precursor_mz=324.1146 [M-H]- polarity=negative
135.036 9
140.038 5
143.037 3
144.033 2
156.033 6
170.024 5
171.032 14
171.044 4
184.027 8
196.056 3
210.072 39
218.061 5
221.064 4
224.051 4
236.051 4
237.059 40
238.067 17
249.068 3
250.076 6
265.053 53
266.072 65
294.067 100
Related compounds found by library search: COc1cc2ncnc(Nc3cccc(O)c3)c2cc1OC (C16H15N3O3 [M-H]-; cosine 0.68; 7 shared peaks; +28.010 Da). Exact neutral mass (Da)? 325.1227. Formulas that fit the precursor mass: C14H25Cl2NO3 (+2.2 ppm), C11H13F2N9O (+2.3 ppm), C18H16FN3O2 (-2.4 ppm), C11H21F2N5S2 (+3.8 ppm), C12H21ClF5NO (-4.0 ppm); 24 CHNOPSFCl formulas within 5 ppm. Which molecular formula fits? C18H16FN3O2. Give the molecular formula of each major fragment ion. 294.067 C16H9FN3O2-, 140.038 C9H4N2-. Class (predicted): Benzenoids > Phenol ethers > Anisoles. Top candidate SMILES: COc1cc2c(cc1OC)-c1[nH]nc(Nc3cccc(F)c3)c1C2. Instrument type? Orbitrap ID-X. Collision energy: NCE 60.
